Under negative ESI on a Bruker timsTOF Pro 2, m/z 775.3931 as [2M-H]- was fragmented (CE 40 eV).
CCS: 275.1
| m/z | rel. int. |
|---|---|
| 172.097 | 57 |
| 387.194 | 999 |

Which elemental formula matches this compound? C21H28N2O5
Fragment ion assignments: 387.194 C21H27N2O5-; 172.097 C8H14NO3-
Which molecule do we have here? 2-{1-[2-(2-acetyl-1,2,3,4-tetrahydroisoquinolin-1-yl)acetyl]piperidin-4-yl}-2-methoxyacetic acid
Structural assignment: COC(C(=O)O)C1CCN(C(=O)CC2c3ccccc3CCN2C(C)=O)CC1
